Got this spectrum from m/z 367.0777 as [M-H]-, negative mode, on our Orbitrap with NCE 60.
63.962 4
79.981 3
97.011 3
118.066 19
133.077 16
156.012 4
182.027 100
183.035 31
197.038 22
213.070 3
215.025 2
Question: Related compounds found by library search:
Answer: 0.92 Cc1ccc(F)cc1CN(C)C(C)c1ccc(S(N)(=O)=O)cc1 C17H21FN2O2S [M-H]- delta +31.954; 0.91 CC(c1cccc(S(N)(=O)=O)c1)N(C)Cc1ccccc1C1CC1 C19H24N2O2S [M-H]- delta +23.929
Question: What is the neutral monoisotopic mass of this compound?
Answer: 368.0864
Question: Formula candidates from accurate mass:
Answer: C13H22Cl2N4O2S (+2.5 ppm), C12H16N8O2S2 (+3.3 ppm), C16H20N2O4S2 (-4.0 ppm), C14H14F2N6O2S (-4.7 ppm); 75 CHNOPSFCl formulas within 5 ppm
Question: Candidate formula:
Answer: C16H20N2O4S2
Question: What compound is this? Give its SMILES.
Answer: c1(S(N)(=O)=O)ccc(C(C)N(C)Cc2cc(C(=O)O)sc2C)cc1
